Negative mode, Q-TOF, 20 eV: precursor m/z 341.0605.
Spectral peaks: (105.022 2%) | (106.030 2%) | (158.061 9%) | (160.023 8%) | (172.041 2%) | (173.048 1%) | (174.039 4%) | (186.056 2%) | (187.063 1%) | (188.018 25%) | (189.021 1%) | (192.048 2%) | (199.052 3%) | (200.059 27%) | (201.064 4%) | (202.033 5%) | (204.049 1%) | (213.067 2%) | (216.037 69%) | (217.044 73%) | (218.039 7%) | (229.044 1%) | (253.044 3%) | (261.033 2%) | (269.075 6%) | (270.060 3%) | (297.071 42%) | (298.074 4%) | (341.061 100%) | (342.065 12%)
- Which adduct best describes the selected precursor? [M-H]-
- Give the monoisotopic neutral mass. 342.0674
- What's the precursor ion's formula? C17H13N2O4S-
- Which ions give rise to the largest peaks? 297.071 C16H13N2O2S-; 217.044 C11H9N2OS-; 216.037 C11H8N2OS-
- What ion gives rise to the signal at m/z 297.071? C16H13N2O2S-
- Detected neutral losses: CO2 (carbon dioxide) to 297.071
- what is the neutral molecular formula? C17H14N2O4S
- Degree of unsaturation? 12
- Please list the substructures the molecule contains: carboxylic acid; amide; pyridine; furan; thiophene
- Tentative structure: O=C(O)c1cccc(C(=O)N(Cc2ccco2)Cc2cccs2)n1
